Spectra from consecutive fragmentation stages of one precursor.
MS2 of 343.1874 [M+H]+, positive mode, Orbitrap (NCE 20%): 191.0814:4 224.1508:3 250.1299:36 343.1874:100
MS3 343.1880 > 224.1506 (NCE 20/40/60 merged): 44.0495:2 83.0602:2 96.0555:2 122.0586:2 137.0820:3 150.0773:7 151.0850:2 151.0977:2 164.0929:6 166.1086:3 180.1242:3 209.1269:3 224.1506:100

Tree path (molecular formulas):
C17H23N6O2+ -(C7H5NO)-> C10H18N5O+
- Identify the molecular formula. C17H22N6O2
- Structure, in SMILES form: CN(C)c1nc(N2CCOCC2)ncc1NC(=O)Nc1ccccc1
